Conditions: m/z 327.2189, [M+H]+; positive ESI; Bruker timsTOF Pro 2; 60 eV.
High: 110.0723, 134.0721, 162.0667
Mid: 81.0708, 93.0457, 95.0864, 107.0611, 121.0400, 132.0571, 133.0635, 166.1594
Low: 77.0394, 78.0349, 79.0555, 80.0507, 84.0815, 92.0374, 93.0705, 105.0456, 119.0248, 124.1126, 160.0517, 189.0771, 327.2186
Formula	C19H26N4O
Smiles	Cc1nnc2ccc(C(=O)N3CCC(C)C4(CCCCC4)C3)cn12
